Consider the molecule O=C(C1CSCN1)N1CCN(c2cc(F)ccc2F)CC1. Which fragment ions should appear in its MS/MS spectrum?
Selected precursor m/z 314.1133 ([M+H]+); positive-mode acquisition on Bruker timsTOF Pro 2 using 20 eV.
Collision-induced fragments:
strong (>30%): 88.0221 [C3H6NS+] 90.0377 [C3H8NS+] 197.0887 [C10H11F2N2+] 199.1043 [C10H13F2N2+] 314.1135 [C14H18F2N3OS+]
medium (5-30%): 211.1043 [C11H13F2N2+] 223.1043 [C12H13F2N2+] 249.0839 [C13H11F2N2O+] 283.0716 [C13H13F2N2OS+]
weak (<5%): 250.0908 [C13H12F2N2O+] 285.0869 [C13H15F2N2OS+]
CCS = 175.9
